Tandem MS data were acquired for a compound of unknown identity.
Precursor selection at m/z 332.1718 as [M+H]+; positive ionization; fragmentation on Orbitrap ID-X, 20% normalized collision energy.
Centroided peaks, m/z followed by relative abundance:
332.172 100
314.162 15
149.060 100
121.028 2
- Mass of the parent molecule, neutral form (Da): 331.1644
- What's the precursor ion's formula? C16H22N5O3+
- Interpreted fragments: 314.162 C16H20N5O2+; 149.060 C9H9O2+
- What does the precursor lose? H2O (water) to 314.162
- Which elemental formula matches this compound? C16H21N5O3
- Structure, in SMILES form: CCOc1ccc(C(=O)NCc2nc(OC)nc(N(C)C)n2)cc1
